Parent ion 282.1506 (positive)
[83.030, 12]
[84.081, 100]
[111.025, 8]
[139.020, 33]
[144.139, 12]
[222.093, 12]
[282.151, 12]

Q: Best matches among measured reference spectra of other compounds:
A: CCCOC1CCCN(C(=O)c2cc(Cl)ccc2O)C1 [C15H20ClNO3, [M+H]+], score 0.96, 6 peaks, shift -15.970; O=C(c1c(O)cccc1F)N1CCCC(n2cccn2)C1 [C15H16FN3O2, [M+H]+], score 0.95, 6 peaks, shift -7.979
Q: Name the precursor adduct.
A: [M+H]+
Q: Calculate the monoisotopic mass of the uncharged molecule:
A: 281.1427
Q: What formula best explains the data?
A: C15H20FNO3
Q: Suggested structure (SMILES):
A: CCCOC1CCCN(C(=O)c2cc(F)ccc2O)C1
Q: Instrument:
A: Bruker timsTOF Pro 2
Q: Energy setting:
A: stepped 20/40/60 eV
Q: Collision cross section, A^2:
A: 161.7
